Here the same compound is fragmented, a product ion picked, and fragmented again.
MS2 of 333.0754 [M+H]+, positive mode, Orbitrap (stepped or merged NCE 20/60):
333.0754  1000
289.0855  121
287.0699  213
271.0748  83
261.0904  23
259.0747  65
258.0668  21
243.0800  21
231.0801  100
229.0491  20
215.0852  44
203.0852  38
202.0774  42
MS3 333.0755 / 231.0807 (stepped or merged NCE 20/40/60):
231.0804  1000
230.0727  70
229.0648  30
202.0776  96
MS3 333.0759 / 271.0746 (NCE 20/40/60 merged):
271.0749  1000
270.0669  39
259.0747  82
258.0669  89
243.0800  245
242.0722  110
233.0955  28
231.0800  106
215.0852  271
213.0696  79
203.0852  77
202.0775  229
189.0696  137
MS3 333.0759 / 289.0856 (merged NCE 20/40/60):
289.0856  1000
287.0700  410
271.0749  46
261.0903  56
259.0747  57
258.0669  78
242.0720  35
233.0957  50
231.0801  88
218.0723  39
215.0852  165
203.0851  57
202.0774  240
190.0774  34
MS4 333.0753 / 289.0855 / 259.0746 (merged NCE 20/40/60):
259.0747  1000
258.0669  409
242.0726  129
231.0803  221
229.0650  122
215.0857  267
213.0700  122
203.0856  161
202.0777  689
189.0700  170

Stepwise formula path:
C20H13O5+, minus CH2O3 gives C19H11O2+
C20H13O5+, minus CO2 gives C19H13O3+, minus CH2O gives C18H11O2+
Molecular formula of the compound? C20H12O5
Assign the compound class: 1-benzopyrans
Proper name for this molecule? fluorescein
Please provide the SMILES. c12cc(O)ccc1C1(OC(=O)c3ccccc31)c1ccc(O)cc1O2
